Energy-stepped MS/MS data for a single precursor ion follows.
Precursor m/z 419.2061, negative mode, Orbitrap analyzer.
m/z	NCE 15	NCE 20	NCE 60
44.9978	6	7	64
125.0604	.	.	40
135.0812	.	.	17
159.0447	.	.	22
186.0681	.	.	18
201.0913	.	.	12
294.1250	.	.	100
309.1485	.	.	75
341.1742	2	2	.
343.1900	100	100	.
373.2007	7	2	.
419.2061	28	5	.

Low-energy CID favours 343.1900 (C21H27O4-), whereas high-energy CID favours 294.1250 (C19H18O3-).
Precursor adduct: [M+HCOO]-
Fragment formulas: 343.1900 C21H27O4-; 309.1485 C20H21O3-; 294.1250 C19H18O3-; 201.0913 C13H13O2-; 186.0681 C12H10O2-; 159.0447 C10H7O2-; 135.0812 C9H11O-; 125.0604 C7H9O2-
What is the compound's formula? C22H30O5
SMILES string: CC1CC2C(C(O)CC3(C)C2CCC3(O)C(=O)CO)C2(C)C=CC(=O)C=C12
What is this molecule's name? methylprednisolone
